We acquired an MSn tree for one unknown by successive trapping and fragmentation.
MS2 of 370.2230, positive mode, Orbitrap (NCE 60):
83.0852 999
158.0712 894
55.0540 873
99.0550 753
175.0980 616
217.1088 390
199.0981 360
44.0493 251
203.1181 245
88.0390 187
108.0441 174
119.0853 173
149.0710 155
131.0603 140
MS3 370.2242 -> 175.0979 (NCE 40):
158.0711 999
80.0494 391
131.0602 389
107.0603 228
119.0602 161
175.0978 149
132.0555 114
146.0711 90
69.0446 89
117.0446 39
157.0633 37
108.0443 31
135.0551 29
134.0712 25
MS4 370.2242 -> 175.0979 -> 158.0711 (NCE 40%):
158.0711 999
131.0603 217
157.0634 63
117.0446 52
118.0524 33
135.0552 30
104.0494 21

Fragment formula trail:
C20H28N5O2+ -(C11H17NO2)-> C9H11N4+ -(H3N)-> C9H8N3+
Question: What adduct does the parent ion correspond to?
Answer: [M+H]+
Question: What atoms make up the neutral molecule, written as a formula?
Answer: C20H27N5O2
Question: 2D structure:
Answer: CC(CC(=O)NCc1cccnc1-n1ccnc1)NC(=O)C1CCCCC1
